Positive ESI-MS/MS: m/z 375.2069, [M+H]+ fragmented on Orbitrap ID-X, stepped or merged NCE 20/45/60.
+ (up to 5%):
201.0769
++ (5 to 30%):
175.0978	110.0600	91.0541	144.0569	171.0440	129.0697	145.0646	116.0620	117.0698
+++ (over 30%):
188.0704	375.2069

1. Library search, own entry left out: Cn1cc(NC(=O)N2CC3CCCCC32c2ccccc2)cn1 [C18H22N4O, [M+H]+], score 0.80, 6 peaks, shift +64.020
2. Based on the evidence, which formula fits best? C24H26N2O2
3. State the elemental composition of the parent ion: C24H27N2O2+
4. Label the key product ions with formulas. 188.0704 C11H10NO2+, 110.0600 C6H8NO+, 91.0541 C7H7+
5. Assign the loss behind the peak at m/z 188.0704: C13H17N
6. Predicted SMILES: O=C1CCCc2cc(C(=O)N3CC(c4ccccc4)C4CCCC43)ccc2N1
